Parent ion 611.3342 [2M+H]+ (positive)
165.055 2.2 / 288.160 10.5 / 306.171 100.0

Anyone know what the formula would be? C17H23NO4. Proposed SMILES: c1(OC)ccc(CNC(=O)C2CCCC(C)C2)cc1C(=O)O. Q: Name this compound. 2-methoxy-5-{[(3-methylcyclohexyl)formamido]methyl}benzoic acid. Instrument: Bruker timsTOF Pro 2. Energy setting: 20 eV. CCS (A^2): 241.9.
